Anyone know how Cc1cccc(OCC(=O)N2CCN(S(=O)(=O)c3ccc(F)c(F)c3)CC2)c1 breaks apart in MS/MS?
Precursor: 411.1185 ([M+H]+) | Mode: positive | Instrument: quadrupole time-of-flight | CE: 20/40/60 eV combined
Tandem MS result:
strong (>30%): 91.054 [C7H7+] 121.065 [C8H9O+] 275.067 411.119 [C19H21F2N2O4S+]
medium (5-30%): 85.076 [C4H9N2+] 93.070 [C7H9+] 97.076 [C5H9N2+] 263.067
